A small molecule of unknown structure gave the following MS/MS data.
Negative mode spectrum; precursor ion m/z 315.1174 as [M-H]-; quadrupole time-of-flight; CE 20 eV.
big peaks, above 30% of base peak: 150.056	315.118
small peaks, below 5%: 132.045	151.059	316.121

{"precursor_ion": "C17H19N2O2S-", "formula": "C17H20N2O2S", "smiles": "Cc1ccc(O)c(C(=O)NCCc2nc3c(s2)CCCC3)c1"}
